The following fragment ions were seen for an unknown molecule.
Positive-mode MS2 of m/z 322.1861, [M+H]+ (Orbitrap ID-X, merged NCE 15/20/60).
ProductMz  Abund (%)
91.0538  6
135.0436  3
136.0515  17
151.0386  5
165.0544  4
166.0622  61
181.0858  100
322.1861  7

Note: [M+H]+ assumed; M = 322.1861 - 1.0073 = 321.1788 Da.
Candidates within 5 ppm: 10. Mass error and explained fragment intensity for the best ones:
C9H24N9O2P -0.7 ppm, 99%
C10H24ClN9O -1.3 ppm, 97%
C13H25F2N5S -3.3 ppm, 90%
C15H23N5O3 -3.9 ppm, 100%
Fragment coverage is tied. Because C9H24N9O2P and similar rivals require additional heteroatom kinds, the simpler C15H23N5O3 is chosen (-3.9 ppm; RDBE 7).
Fragment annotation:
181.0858 C10H13O3+, loss of C5H11N5
165.0544 C9H9O3+, loss of C6H15N5
151.0386 C8H7O3+, loss of C7H17N5
91.0538 C7H7+, loss of C8H17N5O3; benzyl/tropylium
Parts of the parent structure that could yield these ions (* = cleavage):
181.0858 *Cc1ccc(OC)c(OC)c1OC
165.0544 *c1ccc(OC)c(OC)c1OC
ID: CCCCn1nnnc1NCc1ccc(OC)c(OC)c1OC  FORMULA: C15H23N5O3
